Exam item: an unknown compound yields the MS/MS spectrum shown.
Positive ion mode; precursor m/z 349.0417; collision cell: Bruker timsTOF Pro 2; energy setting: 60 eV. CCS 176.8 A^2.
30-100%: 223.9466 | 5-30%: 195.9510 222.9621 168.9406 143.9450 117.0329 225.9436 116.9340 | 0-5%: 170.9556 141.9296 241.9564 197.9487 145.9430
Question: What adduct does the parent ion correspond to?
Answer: [M+H]+
Question: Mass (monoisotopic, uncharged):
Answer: 348.0334
Question: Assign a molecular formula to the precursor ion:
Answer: C13H14BrN6O+
Question: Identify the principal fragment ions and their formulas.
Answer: 223.9466 C7H3BrN3O+; 222.9621 C7H4BrN4+; 195.9510 C6H3BrN3+
Question: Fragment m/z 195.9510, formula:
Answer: C6H3BrN3+
Question: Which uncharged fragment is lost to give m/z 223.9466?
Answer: C6H11N3
Question: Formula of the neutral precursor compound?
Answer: C13H13BrN6O
Question: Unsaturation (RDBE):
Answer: 10
Question: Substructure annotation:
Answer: amide; imidazole; pyrazole; pyrimidine; aryl bromide
Question: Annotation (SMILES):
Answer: O=C(NCCCn1ccnc1)c1cc2ncc(Br)cn2n1
